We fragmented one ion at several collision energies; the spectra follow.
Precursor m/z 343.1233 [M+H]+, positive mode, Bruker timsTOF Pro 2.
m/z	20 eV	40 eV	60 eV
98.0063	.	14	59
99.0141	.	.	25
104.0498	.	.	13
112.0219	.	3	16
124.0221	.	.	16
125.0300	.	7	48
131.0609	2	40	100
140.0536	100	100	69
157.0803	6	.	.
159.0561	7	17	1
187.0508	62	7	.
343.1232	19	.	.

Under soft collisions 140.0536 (C7H10NS+) leads; under hard collisions 131.0609 (C8H7N2+) leads.
fragments	187.0508 C10H7N2O2+, 159.0561 C9H7N2O+, 140.0536 C7H10NS+, 131.0609 C8H7N2+, 125.0300 C6H7NS+, 124.0221 C6H6NS+, 112.0219 C5H6NS+
formula	C17H18N4O2S
smiles	CCC(C)(NC(=O)Cn1c(=O)cnc2ccccc21)c1nccs1
